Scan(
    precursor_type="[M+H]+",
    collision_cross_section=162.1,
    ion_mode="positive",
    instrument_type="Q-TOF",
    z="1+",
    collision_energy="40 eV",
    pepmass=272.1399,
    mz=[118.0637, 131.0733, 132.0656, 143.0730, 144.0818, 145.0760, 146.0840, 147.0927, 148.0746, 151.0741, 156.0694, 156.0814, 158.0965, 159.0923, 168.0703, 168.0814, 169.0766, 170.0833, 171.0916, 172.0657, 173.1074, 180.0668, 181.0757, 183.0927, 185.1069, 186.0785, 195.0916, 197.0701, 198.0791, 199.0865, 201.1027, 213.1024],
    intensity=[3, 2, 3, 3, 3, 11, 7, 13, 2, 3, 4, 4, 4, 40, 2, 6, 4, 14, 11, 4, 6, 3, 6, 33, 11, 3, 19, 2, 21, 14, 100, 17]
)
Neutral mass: 271.1321. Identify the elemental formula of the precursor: C15H18N3O2+. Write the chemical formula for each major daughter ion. 201.1027 C12H13N2O+, 198.0791 C12H10N2O+, 195.0916 C13H11N2+, 183.0927 C12H11N2+, 159.0923 C10H11N2+. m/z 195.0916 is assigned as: C13H11N2+. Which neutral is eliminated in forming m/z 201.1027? C3H5NO. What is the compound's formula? C15H17N3O2. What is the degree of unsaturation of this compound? 9. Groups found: amide; benzene ring; indole. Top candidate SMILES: CC(=O)N1CC(C(=O)Nc2ccc3[nH]c(C)cc3c2)C1.
